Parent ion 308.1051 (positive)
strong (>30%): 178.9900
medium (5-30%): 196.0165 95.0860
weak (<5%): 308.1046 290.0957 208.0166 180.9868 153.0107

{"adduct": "[M+H]+", "neutral_mass": "307.0975", "candidate_formulas": "C16H18ClNO3 (+1.0 ppm), C15H18NO4P (+1.6 ppm), C12H19F2N3S2 (-3.3 ppm), C17H13N3O3 (+6.9 ppm), C11H18FN3O4S (-7.8 ppm); 48 CHNOPSFCl formulas within 10 ppm", "formula": "C16H18ClNO3", "fragments": "196.0165 C9H7ClNO2+, 178.9900 C9H4ClO2+, 95.0860 C7H11+", "smiles": "O=C(NCCC1(CO)CCC1)c1ccc(Cl)c2occc12", "instrument": "Bruker timsTOF Pro 2", "collision_energy": "20 eV", "ccs": "248.6"}
